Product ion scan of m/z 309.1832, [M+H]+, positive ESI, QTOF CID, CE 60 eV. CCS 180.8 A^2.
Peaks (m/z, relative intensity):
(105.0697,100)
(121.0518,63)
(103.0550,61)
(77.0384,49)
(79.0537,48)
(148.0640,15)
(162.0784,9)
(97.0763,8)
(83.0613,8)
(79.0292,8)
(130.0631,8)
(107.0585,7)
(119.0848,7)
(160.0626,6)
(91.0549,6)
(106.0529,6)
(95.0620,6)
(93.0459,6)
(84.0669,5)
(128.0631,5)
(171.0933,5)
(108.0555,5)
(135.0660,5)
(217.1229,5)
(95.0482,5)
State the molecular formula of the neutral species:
C17H20N6
Which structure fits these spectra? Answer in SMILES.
c1ccc(CCN2CCN(c3ccc4nncn4n3)CC2)cc1
